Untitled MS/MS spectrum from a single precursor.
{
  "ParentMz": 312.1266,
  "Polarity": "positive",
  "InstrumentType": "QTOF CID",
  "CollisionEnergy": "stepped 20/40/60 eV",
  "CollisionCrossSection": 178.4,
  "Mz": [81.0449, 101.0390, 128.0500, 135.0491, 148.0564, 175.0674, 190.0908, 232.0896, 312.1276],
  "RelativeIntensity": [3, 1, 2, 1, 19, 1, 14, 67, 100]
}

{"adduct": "[M+H]+", "neutral_mass": "311.1182", "fragments": "232.0896 C12H11FN3O+, 190.0908 C11H11FN2+, 81.0449 C4H5N2+", "formula": "C16H14FN5O", "rdbe": "12", "groups": "amide; benzene ring; imidazole; pyrimidine; aryl fluoride", "smiles": "Cc1nccn1-c1ccc(CNC(=O)c2ncccn2)cc1F"}
